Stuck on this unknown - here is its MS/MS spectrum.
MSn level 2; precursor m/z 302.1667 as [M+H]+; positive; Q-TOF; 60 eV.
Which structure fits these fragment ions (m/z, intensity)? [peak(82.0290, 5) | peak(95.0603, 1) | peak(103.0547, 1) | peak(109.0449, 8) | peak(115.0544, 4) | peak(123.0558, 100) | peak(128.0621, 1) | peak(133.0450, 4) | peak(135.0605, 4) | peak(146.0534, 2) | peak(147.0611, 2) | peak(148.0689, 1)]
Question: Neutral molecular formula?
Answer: C17H20FN3O
Question: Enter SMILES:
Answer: Cc1nn(C)cc1C(=O)N1C(C)Cc2cc(F)ccc2C1C
